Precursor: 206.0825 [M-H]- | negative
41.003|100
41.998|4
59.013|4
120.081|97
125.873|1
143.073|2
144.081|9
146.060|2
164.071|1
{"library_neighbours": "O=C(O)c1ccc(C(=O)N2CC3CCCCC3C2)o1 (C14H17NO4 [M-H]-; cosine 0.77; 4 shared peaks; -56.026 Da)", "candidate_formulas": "C11H13NO3 (+1.1 ppm), C9H15F2NS (+2.2 ppm), C8H14FNO4 (-4.4 ppm)", "formula": "C11H13NO3", "diagnostic_ions": "41.998 = cyanate", "smiles": "c1(C)cc(C)cc(C(=O)O)c1NC(C)=O", "instrument": "Orbitrap ID-X", "collision_energy": "NCE 60"}
